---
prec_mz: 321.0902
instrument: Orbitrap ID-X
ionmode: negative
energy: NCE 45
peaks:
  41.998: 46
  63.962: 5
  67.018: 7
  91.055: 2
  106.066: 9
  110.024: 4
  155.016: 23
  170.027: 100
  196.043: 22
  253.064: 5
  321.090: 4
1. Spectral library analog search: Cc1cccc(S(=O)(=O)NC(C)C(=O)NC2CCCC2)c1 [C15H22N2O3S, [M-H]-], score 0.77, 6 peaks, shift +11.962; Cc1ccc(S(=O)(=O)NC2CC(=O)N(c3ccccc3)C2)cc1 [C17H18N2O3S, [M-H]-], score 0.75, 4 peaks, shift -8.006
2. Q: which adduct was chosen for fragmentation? [M-H]-
3. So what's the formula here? C15H18N2O4S
4. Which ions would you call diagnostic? 41.998 = cyanate
5. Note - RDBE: 8
6. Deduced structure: c1(C(=O)NCCCNS(=O)(=O)c2ccc(C)cc2)ccco1
